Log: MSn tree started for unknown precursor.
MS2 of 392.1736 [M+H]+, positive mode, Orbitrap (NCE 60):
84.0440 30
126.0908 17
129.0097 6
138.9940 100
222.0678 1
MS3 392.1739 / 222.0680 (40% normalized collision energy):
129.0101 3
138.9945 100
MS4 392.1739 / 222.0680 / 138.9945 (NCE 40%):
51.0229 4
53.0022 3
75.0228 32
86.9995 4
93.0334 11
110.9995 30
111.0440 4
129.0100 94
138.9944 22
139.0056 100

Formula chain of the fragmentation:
C20H27ClN3O3+, minus C8H14N2O2 gives C12H13ClNO+, minus C5H9N gives C7H4ClO+
formula: C20H26ClN3O3
smiles: c1(Cl)ccc(C(=O)N2CCCC(C(=O)NC3CC(=O)N(C(C)C)C3)C2)cc1
